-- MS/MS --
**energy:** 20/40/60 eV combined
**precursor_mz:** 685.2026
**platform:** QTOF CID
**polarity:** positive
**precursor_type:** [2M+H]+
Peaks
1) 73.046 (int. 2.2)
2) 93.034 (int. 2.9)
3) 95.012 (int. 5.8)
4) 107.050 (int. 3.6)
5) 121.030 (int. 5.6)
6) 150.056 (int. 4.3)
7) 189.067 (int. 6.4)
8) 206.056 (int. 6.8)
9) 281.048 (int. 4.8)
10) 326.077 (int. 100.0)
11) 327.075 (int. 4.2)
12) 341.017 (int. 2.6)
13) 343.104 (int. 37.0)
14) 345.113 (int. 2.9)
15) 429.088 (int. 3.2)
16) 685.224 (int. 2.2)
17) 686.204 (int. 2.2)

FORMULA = C16H14N4O5
GROUPS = amide, benzene ring, furan
SMILES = c1cc(OCC(=O)NCc2noc(-c3ccco3)n2)ccc1C(N)=O
